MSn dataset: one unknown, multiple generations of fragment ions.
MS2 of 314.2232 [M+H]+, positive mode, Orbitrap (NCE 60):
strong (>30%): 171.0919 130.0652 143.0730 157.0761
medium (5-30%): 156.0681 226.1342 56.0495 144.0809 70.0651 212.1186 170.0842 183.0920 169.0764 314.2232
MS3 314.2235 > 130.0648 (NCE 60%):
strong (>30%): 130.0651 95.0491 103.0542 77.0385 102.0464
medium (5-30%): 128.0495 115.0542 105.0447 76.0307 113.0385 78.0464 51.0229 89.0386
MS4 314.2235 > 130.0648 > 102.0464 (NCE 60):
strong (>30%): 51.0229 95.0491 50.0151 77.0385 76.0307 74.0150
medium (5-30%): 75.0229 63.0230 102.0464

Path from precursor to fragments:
C19H28N3O+ -(C10H20N2O)-> C9H8N+ -(CH2N)-> C8H6+
- Give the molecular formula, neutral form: C19H27N3O
- Output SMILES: CC(C)(C)C(O)CN1CCN(c2ccnc3ccccc23)CC1
